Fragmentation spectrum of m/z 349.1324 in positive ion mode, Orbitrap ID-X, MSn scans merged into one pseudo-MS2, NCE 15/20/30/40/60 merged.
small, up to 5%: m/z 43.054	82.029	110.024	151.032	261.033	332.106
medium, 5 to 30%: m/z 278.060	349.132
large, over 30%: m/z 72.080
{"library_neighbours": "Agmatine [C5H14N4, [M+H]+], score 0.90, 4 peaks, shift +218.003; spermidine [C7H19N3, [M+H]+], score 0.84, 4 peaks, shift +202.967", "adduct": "[M+H]+", "formula": "C16H20N4O3S", "fragments": "278.060 C12H12N3O3S+; 151.032 C7H7N2S+; 82.029 C4H4NO+; 72.080 C4H10N+", "smiles": "Cc1cc(C(=O)Nc2sc3c(c2C(N)=O)CCN(C(C)C)C3)no1"}
